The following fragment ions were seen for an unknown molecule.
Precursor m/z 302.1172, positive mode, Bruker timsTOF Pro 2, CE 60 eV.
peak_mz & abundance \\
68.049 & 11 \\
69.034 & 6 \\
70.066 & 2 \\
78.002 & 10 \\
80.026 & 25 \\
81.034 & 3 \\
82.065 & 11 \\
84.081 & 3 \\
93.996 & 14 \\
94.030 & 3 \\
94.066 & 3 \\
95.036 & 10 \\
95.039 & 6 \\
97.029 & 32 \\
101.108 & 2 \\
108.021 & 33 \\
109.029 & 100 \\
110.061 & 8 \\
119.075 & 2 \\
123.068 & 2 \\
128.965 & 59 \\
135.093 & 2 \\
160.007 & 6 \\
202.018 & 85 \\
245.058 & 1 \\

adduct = [M+H]+
neutral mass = 301.1096
precursor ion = C12H20N3O4S+
fragments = 202.018 C7H8NO4S+; 160.007 C5H6NO3S+; 110.061 C6H8NO+; 109.029 C6H5O2+; 93.996 CH4NO2S+; 82.065 C5H8N+; 78.002 CH4NOS+; 68.049 C4H6N+
formula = C12H19N3O4S
rdbe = 5
groups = amide, secondary amine, sulfonamide, furan
name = 4-(1,4-diazepane-1-carbonyl)-N,5-dimethylfuran-2-sulfonamide
smiles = CNS(=O)(=O)c1cc(C(=O)N2CCCNCC2)c(C)o1
